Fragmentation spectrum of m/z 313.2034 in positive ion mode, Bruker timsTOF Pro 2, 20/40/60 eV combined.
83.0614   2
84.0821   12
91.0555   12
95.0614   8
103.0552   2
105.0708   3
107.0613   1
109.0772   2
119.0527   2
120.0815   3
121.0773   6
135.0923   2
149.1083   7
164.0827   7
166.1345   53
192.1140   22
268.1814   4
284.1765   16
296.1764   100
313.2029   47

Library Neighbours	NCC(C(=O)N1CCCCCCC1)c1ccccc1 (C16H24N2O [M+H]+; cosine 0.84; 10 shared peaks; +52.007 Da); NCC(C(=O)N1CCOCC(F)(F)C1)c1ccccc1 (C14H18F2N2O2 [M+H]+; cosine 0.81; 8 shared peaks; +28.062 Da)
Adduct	[M+H]+
Formula	C18H24N4O
Rdbe	9
Name	3-amino-1-[4-(1-methyl-1H-pyrazol-5-yl)piperidin-1-yl]-2-phenylpropan-1-one
Smiles	Cn1nccc1C1CCN(C(=O)C(CN)c2ccccc2)CC1
